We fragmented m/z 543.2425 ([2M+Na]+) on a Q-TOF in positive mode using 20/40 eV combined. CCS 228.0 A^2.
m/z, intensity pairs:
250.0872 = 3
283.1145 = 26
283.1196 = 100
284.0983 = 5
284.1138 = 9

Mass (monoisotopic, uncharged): 260.1273
Empirical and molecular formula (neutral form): C13H16N4O2
What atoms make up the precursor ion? C26H32N8NaO4+
